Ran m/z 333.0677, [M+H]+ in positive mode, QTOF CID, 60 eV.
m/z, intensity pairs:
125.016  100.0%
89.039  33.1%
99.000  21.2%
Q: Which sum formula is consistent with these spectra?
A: C13H17ClN2O4S
Q: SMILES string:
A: COC1CC(C(N)=O)N(S(=O)(=O)c2cccc(C)c2Cl)C1
